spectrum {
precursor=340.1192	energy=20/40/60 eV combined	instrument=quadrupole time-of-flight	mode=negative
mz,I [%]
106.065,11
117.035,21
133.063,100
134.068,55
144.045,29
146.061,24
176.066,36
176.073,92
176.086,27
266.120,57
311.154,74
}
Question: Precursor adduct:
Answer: [M-H]-
Question: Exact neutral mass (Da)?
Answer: 341.1263
Question: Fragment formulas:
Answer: 266.120 C17H16NO2-; 176.073 C10H10NO2-; 144.045 C9H6NO-
Question: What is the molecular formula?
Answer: C19H19NO5
Question: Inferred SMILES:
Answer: COc1ccc(CNC(=O)C2COc3ccccc3C2)cc1C(=O)O
